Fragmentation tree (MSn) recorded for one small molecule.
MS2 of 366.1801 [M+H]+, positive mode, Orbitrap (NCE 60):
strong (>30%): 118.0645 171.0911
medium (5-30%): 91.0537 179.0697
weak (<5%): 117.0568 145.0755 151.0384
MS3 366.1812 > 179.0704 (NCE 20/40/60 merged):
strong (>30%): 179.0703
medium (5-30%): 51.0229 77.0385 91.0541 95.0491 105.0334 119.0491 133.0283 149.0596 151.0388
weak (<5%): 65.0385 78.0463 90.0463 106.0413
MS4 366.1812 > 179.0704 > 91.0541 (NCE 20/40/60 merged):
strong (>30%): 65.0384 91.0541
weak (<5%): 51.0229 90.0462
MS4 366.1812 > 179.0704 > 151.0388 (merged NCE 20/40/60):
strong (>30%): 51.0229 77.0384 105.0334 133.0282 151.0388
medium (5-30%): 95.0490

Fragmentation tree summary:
C21H24N3O3+ -(C11H13N3)-> C10H11O3+ -(C3H4O3)-> C7H7+
C21H24N3O3+ -(C11H13N3)-> C10H11O3+ -(C2H4)-> C8H7O3+
Question: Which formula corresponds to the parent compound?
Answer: C21H23N3O3
Question: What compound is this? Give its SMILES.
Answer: COC(=O)c1cc(CNC(C)c2ncc(-c3ccccc3)[nH]2)ccc1OC
